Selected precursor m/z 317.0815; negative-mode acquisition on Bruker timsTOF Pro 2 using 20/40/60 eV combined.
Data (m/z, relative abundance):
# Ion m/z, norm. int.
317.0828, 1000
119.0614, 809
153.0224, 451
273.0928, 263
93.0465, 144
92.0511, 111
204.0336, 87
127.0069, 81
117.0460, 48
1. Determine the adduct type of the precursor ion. [M-H]-
2. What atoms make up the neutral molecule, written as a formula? C15H15ClN4O2
3. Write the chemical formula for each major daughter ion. 273.0928 C14H14ClN4-, 153.0224 C7H6ClN2-, 119.0614 C7H7N2-
4. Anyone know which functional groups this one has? carboxylic acid; pyridine; piperazine; aryl chloride
5. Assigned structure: O=C(O)c1cccc(N2CCN(c3ccc(Cl)cn3)CC2)n1
